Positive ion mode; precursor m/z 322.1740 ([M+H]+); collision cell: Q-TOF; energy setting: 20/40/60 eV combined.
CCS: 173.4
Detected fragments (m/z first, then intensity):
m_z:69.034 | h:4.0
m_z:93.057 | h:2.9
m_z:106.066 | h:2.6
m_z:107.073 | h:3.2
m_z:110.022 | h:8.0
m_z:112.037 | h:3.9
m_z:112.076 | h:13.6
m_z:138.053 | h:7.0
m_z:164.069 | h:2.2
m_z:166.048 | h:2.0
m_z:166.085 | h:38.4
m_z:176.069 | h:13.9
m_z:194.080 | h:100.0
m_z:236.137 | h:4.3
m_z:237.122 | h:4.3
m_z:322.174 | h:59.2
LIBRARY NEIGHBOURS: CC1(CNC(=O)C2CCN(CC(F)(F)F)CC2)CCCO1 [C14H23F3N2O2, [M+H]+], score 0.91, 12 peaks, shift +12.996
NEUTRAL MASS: 321.1664
FORMULA: C14H22F3N3O2
SMILES: O=C(NCCNC(=O)C1CCN(CC(F)(F)F)CC1)C1CC1
